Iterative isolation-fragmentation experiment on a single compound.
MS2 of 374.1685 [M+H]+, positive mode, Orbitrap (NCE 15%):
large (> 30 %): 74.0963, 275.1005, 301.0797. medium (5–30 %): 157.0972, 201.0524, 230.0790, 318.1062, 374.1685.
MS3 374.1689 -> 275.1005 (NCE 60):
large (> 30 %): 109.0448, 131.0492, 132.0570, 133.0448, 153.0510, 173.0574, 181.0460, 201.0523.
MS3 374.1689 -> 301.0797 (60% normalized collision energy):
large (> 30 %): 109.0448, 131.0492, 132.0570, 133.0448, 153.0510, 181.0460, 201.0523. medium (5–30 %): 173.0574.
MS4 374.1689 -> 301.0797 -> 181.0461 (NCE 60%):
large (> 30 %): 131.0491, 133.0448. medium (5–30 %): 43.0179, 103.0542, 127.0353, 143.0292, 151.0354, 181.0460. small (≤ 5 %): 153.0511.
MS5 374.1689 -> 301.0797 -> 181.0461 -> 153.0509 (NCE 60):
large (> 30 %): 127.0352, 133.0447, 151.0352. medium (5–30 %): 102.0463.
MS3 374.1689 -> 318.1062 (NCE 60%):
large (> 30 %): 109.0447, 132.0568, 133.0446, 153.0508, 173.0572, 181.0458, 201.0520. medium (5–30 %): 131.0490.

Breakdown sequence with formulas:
C17H23F3N3O3+ -(C5H9NO)-> C12H14F3N2O2+
C17H23F3N3O3+ -(C4H11N)-> C13H12F3N2O3+ -(C3H5FN2O2)-> C10H7F2O+ -(CO)-> C9H7F2+
C17H23F3N3O3+ -(C4H8)-> C13H15F3N3O3+
1. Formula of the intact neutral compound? C17H22F3N3O3
2. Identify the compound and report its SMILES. CC(C)(C)NC(=O)NC(=O)CNC1Cc2ccccc2OC1C(F)(F)F
